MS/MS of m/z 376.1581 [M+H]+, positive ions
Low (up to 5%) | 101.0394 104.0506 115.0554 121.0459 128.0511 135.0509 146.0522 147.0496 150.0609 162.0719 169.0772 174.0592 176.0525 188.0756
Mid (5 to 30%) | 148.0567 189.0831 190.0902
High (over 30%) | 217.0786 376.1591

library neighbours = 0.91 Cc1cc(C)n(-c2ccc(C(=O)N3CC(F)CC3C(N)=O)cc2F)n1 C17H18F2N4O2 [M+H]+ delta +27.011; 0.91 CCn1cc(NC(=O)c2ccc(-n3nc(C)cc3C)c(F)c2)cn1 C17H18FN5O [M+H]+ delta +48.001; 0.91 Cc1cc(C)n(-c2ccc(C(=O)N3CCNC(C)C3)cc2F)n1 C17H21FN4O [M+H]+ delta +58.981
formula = C21H18FN5O
smiles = N(C(=O)c1ccc(-n2nc(C)cc2C)c(F)c1)c1cnn(-c2ccccc2)c1
instrument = Bruker timsTOF Pro 2
collision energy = stepped 20/40/60 eV
ccs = 202.8
